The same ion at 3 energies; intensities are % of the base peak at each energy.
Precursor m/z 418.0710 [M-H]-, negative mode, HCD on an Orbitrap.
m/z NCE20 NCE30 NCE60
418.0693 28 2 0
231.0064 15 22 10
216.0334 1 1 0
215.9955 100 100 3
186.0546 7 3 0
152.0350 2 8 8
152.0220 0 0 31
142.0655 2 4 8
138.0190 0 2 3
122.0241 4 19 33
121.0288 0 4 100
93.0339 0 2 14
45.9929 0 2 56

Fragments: 122.0241 C6H4NO2-, 121.0288 C7H5O2-, 45.9929 NO2-
Formula: C18H17N3O7S
Smiles: COc1ccc(S(=O)(=O)NC(Cc2c[nH]c3ccccc23)C(=O)O)cc1[N+](=O)[O-]
